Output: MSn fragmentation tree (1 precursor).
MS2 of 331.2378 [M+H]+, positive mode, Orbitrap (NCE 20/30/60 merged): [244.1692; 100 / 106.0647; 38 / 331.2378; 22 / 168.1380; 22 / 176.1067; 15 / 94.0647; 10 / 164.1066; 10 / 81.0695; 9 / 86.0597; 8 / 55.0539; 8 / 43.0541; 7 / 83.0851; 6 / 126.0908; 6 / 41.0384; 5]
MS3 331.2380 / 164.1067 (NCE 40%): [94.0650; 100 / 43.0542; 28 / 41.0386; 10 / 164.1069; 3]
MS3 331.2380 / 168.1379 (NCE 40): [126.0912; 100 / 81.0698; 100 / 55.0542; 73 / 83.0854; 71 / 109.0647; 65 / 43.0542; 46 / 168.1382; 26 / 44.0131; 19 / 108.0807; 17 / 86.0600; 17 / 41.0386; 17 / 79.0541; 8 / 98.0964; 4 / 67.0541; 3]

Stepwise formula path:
C20H31N2O2+, minus C10H17NO gives C10H14NO+
C20H31N2O2+, minus C10H13NO gives C10H18NO+
Formula	C20H30N2O2
Smiles	CC(C)NC(=O)C1(c2ccc(NC(=O)C(C)C)cc2)CCCCC1
